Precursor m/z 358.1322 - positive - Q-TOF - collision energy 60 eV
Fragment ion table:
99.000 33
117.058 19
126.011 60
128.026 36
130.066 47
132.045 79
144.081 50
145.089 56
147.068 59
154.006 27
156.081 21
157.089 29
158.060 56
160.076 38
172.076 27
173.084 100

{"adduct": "[M+H]+", "formula": "C19H20ClN3O2", "smiles": "COc1ccc2[nH]cc(C(C)CNC(=O)c3cnc(C)cc3Cl)c2c1"}
